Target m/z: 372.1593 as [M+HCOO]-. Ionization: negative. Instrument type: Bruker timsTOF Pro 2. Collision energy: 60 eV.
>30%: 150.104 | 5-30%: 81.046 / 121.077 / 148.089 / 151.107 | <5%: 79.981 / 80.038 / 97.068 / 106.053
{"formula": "C15H25N3O3S", "smiles": "CC1(C)CCOC1CS(=O)(=O)N1CCCC(c2ccn[nH]2)C1"}
